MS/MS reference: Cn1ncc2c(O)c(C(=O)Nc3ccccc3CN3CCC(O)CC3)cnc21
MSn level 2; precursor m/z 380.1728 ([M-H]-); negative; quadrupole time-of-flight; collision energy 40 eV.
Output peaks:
> 30 %	380.1718 [C20H22N5O3-],252.1014
5–30 %	280.0960,148.0512 [C7H6N3O-],251.0931 [C14H11N4O-],235.0986 [C14H11N4-],279.0888 [C15H11N4O2-],263.0932 [C15H11N4O-],236.0823 [C14H10N3O-]
≤ 5 %	161.0593,147.0431,133.0276
